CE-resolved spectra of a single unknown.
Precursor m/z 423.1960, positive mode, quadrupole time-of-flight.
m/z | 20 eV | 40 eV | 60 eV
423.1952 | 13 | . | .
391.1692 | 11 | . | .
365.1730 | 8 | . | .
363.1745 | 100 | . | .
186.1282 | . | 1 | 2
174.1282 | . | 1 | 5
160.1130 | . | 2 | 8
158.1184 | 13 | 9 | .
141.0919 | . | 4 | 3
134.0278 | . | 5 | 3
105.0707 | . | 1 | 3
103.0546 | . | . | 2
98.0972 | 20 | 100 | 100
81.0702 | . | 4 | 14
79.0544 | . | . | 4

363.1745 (C19H27N2O3S+) dominates at low energy and 98.0972 (C6H12N+) at high energy.
ADDUCT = [M+H]+
FRAGMENTS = 391.1692 C20H27N2O4S+, 363.1745 C19H27N2O3S+, 158.1184 C8H16NO2+, 98.0972 C6H12N+, 81.0702 C6H9+
FORMULA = C21H30N2O5S
SMILES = COC(=O)C1(NC(=O)CCc2ccc(S(=O)(=O)N3CCCC3)cc2)CCCCC1
